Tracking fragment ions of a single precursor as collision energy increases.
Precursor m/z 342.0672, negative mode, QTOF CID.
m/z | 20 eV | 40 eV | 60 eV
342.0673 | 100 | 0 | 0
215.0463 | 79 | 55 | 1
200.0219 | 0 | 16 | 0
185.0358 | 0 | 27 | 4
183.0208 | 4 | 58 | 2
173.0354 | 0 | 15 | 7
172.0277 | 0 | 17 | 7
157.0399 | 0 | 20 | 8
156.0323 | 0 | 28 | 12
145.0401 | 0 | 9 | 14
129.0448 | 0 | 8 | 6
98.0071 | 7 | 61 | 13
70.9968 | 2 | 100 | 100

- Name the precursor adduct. [M-H]-
- Fragment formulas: 185.0358 C10H5N2O2-, 183.0208 C10H3N2O2-, 173.0354 C9H5N2O2-, 98.0071 C4H4NS-
- Top-ranked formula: C15H13N5O3S
- Proposed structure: COC(=O)c1cn(-c2cccc(NC(=O)c3scnc3C)c2)nn1
